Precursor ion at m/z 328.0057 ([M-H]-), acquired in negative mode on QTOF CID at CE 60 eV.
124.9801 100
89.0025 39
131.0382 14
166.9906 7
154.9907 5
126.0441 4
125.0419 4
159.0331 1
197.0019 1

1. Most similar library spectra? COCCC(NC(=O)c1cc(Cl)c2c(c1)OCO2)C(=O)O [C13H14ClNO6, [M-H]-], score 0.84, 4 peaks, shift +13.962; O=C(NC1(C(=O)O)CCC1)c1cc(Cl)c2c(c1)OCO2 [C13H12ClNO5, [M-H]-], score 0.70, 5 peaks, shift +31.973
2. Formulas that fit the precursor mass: C8H9F2N3O7S (+0.2 ppm), C13H12ClNO5S (+1.5 ppm), C12HF6N5 (-1.9 ppm); 94 CHNOPSFCl formulas within 10 ppm
3. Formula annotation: C13H12ClNO5S
4. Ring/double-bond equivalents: 8
5. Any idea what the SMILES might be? O=C(NC1(C(=O)O)CCSC1)c1cc(Cl)c2c(c1)OCO2
